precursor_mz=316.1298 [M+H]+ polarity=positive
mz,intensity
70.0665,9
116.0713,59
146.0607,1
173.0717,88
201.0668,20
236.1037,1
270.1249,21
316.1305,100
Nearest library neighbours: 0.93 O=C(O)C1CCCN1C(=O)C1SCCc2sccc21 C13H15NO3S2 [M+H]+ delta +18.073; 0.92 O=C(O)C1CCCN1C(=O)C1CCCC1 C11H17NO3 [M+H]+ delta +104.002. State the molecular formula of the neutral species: C16H17N3O4. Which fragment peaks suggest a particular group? 70.0665 = pyrrolinium (proline/pyrrolidine immonium). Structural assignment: Cn1nc(CC(=O)N2CCCC2C(=O)O)c2ccccc2c1=O. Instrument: Bruker timsTOF Pro 2. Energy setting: 20 eV. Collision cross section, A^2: 173.1.
